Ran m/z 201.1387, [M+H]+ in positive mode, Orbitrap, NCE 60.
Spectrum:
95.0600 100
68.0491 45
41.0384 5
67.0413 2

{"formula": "C13H16N2", "smiles": "Cc1cccc(C(C)c2cnc[nH]2)c1C"}
